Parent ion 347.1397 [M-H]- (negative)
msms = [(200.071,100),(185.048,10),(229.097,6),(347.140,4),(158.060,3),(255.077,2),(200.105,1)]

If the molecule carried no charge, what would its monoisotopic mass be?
348.1474
Formula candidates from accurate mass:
C21H20N2O3 (-1.2 ppm), C12H22FN6O3P (-1.5 ppm), C10H22F2N4O7 (+3.8 ppm), C15H26Cl2N4O (-4.0 ppm), C9H23F2N6O4P (-4.8 ppm); 31 CHNOPSFCl formulas within 5 ppm
Elemental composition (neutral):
C21H20N2O3
Formula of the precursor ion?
C21H19N2O3-
Double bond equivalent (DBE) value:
13
Identify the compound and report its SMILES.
COC(=O)c1ccc2[nH]c3c(c2c1)CCN(C(=O)Cc1ccccc1)C3
Which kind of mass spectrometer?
Orbitrap ID-X
CE:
NCE 45%
